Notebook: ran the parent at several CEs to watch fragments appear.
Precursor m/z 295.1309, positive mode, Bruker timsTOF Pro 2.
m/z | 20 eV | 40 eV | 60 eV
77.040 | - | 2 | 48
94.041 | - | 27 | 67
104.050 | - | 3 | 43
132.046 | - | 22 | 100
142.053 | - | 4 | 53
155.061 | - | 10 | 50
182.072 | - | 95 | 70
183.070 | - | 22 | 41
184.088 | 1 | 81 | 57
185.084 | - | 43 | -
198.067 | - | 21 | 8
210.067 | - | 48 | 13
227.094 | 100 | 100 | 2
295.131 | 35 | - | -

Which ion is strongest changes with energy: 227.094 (C12H11N4O+) at the low end, 132.046 (C8H6NO+) at the high end.
Which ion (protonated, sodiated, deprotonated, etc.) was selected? [M+H]+. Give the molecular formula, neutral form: C15H14N6O. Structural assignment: Nc1nccnc1C(=O)Nc1cccc(Cn2ccnc2)c1.
